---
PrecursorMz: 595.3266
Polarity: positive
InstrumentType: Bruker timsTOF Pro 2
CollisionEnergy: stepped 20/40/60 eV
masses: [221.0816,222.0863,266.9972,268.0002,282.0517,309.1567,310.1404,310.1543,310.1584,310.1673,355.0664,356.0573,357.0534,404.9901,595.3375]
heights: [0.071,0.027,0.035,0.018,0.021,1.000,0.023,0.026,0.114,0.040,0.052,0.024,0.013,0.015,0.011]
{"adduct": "[2M+Na]+", "formula": "C17H22N2O2", "precursor_ion": "C34H44N4NaO4+", "fragments": "309.1567 C17H22N2NaO2+"}
